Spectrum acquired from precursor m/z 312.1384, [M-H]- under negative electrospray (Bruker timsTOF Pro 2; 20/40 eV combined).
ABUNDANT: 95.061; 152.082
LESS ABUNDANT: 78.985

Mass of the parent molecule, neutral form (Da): 313.1460. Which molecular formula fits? C14H23N3O3S. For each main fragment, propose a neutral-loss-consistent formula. 152.082 C7H10N3O-, 95.061 C5H7N2-, 78.985 CH3O2S-. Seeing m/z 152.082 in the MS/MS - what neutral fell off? C7H12O2S. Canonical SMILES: CCc1cc(C(=O)N(C)C2CCCCC2S(C)(=O)=O)[nH]n1.
